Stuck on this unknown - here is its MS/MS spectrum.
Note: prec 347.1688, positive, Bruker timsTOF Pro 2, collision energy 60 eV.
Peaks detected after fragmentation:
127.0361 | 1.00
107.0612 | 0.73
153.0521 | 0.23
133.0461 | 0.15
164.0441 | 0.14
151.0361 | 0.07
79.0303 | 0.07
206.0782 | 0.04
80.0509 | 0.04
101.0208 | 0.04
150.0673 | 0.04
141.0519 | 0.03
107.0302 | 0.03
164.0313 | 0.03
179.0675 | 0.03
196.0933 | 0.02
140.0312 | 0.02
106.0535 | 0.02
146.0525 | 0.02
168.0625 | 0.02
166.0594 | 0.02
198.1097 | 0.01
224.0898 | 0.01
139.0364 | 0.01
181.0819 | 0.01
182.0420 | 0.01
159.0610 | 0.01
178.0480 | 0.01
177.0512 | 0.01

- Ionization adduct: [M+H]+
- Molecular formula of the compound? C18H20F2N4O
- What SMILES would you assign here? O=C(NCCc1cnccn1)N1CCCC(c2ccc(F)c(F)c2)C1
